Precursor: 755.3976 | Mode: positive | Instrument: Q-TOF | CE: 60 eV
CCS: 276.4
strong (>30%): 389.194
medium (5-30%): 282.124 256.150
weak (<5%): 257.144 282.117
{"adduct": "[2M+Na]+", "neutral_mass": "366.2056", "formula": "C21H26N4O2", "smiles": "CN1CCN(C(=O)CNC(=O)NCc2ccccc2)C(c2ccccc2)C1"}
